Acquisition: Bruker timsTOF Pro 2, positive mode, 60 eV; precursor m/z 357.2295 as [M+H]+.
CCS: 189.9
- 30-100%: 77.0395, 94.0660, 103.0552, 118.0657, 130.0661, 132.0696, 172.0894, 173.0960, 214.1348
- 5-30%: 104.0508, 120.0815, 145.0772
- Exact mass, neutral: 356.2212
- m/z 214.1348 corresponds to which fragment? C13H16N3+
- Which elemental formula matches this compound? C20H28N4O2
- What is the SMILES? CCCC(C)(CO)NC(=O)Nc1c(C)c(C2CC2)nn1-c1ccccc1
